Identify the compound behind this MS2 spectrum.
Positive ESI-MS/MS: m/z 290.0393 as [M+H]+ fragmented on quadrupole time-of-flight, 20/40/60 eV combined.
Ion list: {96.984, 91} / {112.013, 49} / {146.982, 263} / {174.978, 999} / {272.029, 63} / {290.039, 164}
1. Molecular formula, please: C12H10ClF2NO3
2. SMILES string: O=C(O)C1CCN(C(=O)c2cc(F)c(F)cc2Cl)C1
